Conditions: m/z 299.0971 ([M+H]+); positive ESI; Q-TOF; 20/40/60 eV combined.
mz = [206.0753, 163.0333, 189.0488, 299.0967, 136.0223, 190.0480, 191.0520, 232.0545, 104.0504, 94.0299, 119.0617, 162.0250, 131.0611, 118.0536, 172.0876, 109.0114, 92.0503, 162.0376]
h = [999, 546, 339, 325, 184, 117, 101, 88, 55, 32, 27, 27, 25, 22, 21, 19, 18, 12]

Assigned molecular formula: C15H14N4OS
What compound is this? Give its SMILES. CC(NC(=O)c1ccc[nH]1)c1nc(-c2cccnc2)cs1
